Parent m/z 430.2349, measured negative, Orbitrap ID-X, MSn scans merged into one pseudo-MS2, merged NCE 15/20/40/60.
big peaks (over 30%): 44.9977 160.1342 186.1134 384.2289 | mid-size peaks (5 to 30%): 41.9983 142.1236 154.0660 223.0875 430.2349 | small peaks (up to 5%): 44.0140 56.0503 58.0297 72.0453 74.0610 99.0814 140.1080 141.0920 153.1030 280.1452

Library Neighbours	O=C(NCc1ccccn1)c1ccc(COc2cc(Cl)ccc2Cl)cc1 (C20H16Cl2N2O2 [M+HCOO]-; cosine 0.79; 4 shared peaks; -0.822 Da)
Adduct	[M+HCOO]-
Neutral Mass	385.2365
Candidate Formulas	C22H31N3O3 (+0.4 ppm), C19H35ClF3NO (+2.0 ppm), C14H35N5O5S (+2.1 ppm), C21H36ClNO3 (-4.3 ppm); 22 CHNOPSFCl formulas within 5 ppm
Formula	C22H31N3O3
Fragments	384.2289 C22H30N3O3-; 223.0875 C14H11N2O-; 186.1134 C9H16NO3-; 160.1342 C8H18NO2-; 142.1236 C8H16NO-
Neutral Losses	CH2O2 (formic acid from the adduct) to 384.2289
Diagnostic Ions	41.9983 = cyanate
Smiles	CC(NC(=O)NC(CO)CC(O)C(C)(C)C)c1ccc(-c2ccncc2)cc1
